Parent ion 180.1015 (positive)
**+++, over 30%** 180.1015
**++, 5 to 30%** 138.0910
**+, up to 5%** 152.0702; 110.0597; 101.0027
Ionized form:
[M+H]+
MONOISOTOPIC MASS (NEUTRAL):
179.0946
Which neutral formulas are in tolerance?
C10H13NO2 (-2.3 ppm), C5H14ClN5 (+2.5 ppm)
Molecular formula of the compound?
C10H13NO2
Peak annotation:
138.0910 C8H12NO+, 110.0597 C6H8NO+
Moieties:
amide, benzene ring
Which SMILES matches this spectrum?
CCOc1ccc(NC(C)=O)cc1
Can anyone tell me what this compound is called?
phenacetin
MS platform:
Orbitrap ID-X
Collision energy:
NCE 15
